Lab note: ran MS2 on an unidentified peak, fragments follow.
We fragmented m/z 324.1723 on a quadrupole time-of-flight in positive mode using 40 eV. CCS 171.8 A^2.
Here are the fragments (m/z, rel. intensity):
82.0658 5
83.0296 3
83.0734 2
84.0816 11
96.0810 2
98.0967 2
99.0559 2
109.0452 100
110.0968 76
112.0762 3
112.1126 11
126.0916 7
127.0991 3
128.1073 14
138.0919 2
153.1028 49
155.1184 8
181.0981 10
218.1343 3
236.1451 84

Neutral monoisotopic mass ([M+H]+): 324.1723 - 1.0073 = 323.1650 Da
Mass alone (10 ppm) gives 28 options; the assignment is C16H22FN3O3, error +1.6 ppm, RDBE 7.
Identify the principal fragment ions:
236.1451 C14H19FNO+, loss of C2H4N2O2
153.1028 C8H13N2O+, loss of C8H10FNO2
128.1073 C7H14NO+, loss of C9H9FN2O2
110.0968 C7H12N+, loss of C9H11FN2O3
109.0452 C7H6F+, loss of C9H17N3O3; fluorobenzyl
Output: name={2-[(3S)-3-[(2-fluorophenyl)methoxy]piperidin-1-yl]propanoyl}urea; formula=C16H22FN3O3; smiles=CC(C(=O)NC(N)=O)N1CCCC(OCc2ccccc2F)C1
Stereo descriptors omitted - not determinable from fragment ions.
